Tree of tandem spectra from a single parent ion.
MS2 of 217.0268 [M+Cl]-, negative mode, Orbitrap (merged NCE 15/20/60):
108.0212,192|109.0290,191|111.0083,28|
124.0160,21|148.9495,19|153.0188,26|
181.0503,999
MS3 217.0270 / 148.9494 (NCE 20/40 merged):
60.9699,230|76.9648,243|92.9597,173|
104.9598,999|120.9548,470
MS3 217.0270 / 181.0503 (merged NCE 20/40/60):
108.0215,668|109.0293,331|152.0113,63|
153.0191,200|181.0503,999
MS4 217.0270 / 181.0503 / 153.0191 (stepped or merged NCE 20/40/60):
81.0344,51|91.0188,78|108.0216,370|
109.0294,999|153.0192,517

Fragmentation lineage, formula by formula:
C9H10ClO4-, minus ClH gives C9H9O4-, minus C2H4 gives C7H5O4-
Q: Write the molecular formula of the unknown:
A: C9H10O4
Q: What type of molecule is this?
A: Benzene and substituted derivatives / Benzoic acids and derivatives
Q: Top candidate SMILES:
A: CCOC(=O)c1ccc(O)c(O)c1
Q: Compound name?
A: Ethyl 3,4-dihydroxybenzoate
